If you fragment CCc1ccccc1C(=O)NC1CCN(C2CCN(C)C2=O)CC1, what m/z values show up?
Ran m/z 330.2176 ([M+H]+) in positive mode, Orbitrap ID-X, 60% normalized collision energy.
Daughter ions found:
abundant (30-100%) at m/z 105.0695	133.0644.
less abundant (5-30%) at m/z 79.0539	91.0540	103.0538	110.0959	115.0537	127.0861.
